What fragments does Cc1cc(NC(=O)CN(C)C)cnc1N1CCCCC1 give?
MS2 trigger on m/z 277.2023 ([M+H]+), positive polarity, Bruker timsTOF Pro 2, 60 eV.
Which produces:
80.049:29 92.050:6 95.060:8 105.046:8 107.061:83 109.076:6 119.061:24 122.071:15 123.079:100 134.072:21 136.087:98 146.071:8 148.087:97 150.103:6 160.088:7 162.103:62 174.102:18 190.135:49 192.150:25 202.134:12
CCS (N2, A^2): 173.3
